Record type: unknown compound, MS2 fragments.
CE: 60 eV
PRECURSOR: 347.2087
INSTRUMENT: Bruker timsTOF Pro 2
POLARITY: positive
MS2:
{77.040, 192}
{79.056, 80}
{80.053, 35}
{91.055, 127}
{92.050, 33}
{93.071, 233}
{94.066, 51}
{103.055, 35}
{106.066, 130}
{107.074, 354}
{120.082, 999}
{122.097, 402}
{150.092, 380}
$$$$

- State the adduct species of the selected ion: [M+H]+
- Monoisotopic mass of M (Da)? 346.2005
- Exercise: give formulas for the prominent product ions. 150.092 C9H12NO+; 122.097 C8H12N+; 120.082 C8H10N+
- Lost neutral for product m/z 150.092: C9H15N3O2
- Which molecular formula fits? C18H26N4O3
- Structural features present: alcohol; methoxy; tertiary amine; pyridine; piperidine
- Canonical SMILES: COc1nc(C)cc(C)c1CN1CCCC(O)(Cc2nc(C)no2)C1
